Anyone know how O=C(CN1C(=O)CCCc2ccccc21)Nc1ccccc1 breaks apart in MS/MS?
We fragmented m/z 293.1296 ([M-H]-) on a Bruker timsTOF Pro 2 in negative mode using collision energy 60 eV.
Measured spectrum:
mz,intensity
90.037,34
92.050,999
106.066,43
116.051,575
118.066,437
130.065,157
131.038,24
132.045,401
140.052,29
144.046,134
144.085,36
160.075,198
CCS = 173.2
